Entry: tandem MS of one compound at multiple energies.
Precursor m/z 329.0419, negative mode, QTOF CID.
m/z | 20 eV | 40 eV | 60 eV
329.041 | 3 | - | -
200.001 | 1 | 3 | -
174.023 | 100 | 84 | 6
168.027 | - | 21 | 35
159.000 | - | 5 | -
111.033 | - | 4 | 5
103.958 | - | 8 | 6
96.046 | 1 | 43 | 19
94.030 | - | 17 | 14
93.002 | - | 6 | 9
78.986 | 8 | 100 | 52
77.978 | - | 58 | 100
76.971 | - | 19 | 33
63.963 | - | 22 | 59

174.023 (C6H8NO3S-) dominates at low energy and 77.978 (CH2O2S-) at high energy.
Adduct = [M-H]-
Formula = C13H12F2N2O4S
Smiles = Cc1cc(CS(=O)(=O)CC(=O)Nc2ccc(F)cc2F)on1
Name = N-(2,4-difluorophenyl)-2-[(3-methyl-1,2-oxazol-5-yl)methanesulfonyl]acetamide
